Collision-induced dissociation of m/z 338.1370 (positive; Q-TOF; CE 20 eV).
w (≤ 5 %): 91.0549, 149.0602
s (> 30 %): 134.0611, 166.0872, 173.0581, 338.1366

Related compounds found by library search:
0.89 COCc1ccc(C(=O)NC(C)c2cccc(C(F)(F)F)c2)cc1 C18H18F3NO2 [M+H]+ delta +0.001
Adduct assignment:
[M+H]+
What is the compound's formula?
C18H18F3NO2
State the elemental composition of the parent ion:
C18H19F3NO2+
Write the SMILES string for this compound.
COCc1cccc(C(=O)NC(C)c2ccc(C(F)(F)F)cc2)c1
What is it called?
3-(methoxymethyl)-N-[(1R)-1-[4-(trifluoromethyl)phenyl]ethyl]benzamide
